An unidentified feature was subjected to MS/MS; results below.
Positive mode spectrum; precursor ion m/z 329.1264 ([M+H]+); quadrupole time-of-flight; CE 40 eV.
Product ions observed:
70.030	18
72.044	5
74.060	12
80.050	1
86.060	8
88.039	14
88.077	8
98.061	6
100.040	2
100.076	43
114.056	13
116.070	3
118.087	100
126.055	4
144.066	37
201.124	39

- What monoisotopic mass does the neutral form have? 328.1190
- Ion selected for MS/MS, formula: C15H22ClN2O4+
- Note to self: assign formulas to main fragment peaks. 201.124 C9H17N2O3+, 118.087 C5H12NO2+, 100.076 C5H10NO+
- Calculated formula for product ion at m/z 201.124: C9H17N2O3+
- Anyone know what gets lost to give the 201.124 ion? C6H5ClO
- Which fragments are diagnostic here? 100.076 = methylene-morpholinium
- Molecular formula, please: C15H21ClN2O4
- Hydrogen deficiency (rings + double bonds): 6
- Groups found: alcohol, urea, benzene ring, morpholine, aryl chloride
- Predicted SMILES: CC(CNC(=O)N1CCOC(CO)C1)Oc1cccc(Cl)c1
